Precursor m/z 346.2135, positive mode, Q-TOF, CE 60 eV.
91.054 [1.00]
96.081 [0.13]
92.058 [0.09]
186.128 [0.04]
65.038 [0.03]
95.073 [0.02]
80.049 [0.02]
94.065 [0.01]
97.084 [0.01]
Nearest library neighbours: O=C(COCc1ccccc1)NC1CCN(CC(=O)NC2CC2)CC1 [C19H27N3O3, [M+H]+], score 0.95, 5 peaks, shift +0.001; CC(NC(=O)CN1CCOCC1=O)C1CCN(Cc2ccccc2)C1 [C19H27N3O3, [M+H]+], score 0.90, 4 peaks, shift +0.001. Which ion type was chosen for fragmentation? [M+H]+. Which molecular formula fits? C19H27N3O3. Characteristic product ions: 91.054 = benzyl/tropylium. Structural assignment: O=C1CCN(C(=O)CC2(O)CCCN(Cc3ccccc3)C2)CCN1.
